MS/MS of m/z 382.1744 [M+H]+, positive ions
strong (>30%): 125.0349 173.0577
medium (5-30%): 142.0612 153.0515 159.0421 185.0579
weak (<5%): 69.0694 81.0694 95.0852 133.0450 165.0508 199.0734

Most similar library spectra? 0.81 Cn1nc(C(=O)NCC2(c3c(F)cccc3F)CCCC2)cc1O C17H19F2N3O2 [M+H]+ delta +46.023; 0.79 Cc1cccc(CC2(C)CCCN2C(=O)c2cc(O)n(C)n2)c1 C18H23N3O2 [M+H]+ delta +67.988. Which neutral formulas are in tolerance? C16H23F4N3O3 (-1.1 ppm), C14H28N3O7P (+1.7 ppm), C19H22F3N3O2 (+1.9 ppm), C14H23N9O2S (-6.3 ppm); 82 CHNOPSFCl formulas within 10 ppm. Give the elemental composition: C19H22F3N3O2. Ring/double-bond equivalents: 9. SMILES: Cn1nc(C(=O)NC(c2cccc(C(F)(F)F)c2)C2CCCCC2)cc1O. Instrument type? Bruker timsTOF Pro 2. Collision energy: 40 eV. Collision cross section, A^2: 194.5.
